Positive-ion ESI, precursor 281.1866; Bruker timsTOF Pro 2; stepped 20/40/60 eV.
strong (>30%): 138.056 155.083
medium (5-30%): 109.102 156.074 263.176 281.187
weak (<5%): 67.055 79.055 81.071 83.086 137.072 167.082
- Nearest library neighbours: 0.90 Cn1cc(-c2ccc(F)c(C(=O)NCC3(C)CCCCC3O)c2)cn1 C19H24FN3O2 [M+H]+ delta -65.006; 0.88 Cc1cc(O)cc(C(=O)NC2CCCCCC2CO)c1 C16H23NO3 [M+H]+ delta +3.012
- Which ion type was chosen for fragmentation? [M+H]+
- What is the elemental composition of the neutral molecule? C15H24N2O3
- Main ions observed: 263.176 C15H23N2O2+, 155.083 C7H11N2O2+, 138.056 C7H8NO2+, 109.102 C8H13+, 81.071 C6H9+
- Canonical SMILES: CC(C)c1cc(C(=O)NC2CCCCCC2CO)no1
